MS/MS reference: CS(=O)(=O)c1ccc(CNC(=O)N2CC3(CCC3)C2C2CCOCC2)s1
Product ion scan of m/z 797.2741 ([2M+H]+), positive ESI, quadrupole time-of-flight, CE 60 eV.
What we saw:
235.0206/16 C7H11N2O3S2+
190.1239/8 C12H16NO+
182.1556/100 C11H20NO+
165.1283/25 C11H17O+
147.1194/16
140.9968/3
123.1166/23 C9H15+
121.1030/91
CCS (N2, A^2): 263.3
